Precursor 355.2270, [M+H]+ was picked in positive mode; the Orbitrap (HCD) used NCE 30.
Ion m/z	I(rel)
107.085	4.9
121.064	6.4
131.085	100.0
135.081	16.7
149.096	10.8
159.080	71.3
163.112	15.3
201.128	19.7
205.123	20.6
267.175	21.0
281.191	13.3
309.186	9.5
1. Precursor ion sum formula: C23H31O3+
2. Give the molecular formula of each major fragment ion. 267.175 C19H23O+, 159.080 C11H11O+, 131.085 C10H11+
3. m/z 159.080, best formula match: C11H11O+
4. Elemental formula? C23H30O3
5. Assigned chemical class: Retinoids
6. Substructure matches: ester; methoxy; benzene ring
7. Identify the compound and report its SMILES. CCOC(=O)C=C(C)C=CC=C(C)C=Cc1c(C)cc(OC)c(C)c1C
8. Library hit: etretinate
